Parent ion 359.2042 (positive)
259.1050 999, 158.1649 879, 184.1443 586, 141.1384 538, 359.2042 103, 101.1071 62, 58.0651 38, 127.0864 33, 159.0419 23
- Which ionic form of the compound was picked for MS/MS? [M+H]+
- Monoisotopic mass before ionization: 358.1980
- Proposed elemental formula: C17H25F3N4O
- Assign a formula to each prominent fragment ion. 259.1050 C12H14F3N2O+, 184.1443 C9H18N3O+, 158.1649 C8H20N3+, 141.1384 C8H17N2+, 127.0864 C6H11N2O+, 101.1071 C5H13N2+, 58.0651 C3H8N+
- Compound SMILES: CC(CN1CCN(C)CC1)NC(=O)NCc1cccc(C(F)(F)F)c1
- Which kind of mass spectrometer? Orbitrap ID-X
- Collision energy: NCE 30
